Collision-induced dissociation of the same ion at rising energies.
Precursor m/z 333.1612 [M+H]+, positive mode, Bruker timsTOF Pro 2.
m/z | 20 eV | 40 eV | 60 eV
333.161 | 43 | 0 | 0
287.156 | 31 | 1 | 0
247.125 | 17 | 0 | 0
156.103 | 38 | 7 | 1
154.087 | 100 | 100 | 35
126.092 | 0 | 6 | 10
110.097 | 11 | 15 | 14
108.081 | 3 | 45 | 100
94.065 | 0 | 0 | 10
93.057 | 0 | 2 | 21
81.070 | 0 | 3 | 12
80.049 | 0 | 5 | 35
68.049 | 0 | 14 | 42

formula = C18H21FN2O3
smiles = O=C(O)C1CCC(C(=O)N2CCc3ccc(F)cc3C2)N1C1CC1
